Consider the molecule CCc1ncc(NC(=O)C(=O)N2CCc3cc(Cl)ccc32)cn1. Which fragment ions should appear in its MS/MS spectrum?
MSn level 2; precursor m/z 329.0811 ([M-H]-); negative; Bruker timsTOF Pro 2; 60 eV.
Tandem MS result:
dominant: 152.028 [C8H7ClN-] 150.012 [C8H5ClN-] | intermediate: 116.051 [C8H6N-]
Collision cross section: 182.4
